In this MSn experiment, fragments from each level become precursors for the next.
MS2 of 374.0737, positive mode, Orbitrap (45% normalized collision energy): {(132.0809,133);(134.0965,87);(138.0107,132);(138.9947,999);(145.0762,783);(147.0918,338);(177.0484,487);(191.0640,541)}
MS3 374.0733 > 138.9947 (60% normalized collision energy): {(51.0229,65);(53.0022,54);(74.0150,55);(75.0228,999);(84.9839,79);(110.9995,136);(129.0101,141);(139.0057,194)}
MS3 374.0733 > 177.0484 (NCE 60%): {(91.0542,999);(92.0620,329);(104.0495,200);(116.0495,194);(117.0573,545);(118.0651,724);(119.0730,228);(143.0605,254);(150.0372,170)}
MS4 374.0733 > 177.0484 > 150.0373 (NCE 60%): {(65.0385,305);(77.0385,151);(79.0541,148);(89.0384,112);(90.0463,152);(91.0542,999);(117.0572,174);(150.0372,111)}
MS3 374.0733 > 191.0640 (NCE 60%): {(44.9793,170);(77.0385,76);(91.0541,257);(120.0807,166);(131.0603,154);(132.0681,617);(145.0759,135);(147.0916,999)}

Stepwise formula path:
C18H17ClN3O2S+ -(C11H13N3OS)-> C7H4ClO+
C18H17ClN3O2S+ -(C9H8ClNO2)-> C9H9N2S+ -(CHN)-> C8H8NS+
C18H17ClN3O2S+ -(C8H6ClNO2)-> C10H11N2S+
1. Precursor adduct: [M+H]+
2. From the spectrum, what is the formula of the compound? C18H16ClN3O2S
3. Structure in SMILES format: Cc1ccc(C)c(N2C(=O)CSC2=NNC(=O)c2ccccc2Cl)c1
